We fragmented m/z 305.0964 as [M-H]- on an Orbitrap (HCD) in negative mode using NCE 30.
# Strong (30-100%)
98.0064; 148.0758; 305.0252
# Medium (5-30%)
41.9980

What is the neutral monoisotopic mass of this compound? 306.1038
Give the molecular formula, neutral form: C15H18N2O3S
Can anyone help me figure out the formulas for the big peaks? 98.0064 C4H4NS-, 41.9980 CNO-
Structure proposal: COc1cccc(C(CNC(=O)Nc2cccs2)OC)c1
